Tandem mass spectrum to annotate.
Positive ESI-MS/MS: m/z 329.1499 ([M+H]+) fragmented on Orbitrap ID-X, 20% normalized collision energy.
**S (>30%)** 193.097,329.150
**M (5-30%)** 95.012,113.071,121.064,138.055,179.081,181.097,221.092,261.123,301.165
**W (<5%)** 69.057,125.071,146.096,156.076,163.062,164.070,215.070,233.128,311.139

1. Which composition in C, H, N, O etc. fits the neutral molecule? C18H20N2O4
2. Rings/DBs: 10
3. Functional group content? amide; benzene ring; piperazine; furan
4. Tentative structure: Cc1ccccc1OCC(=O)N1CCN(C(=O)c2ccco2)CC1
5. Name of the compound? 1-[4-(furan-2-carbonyl)piperazin-1-yl]-2-(2-methylphenoxy)ethanone
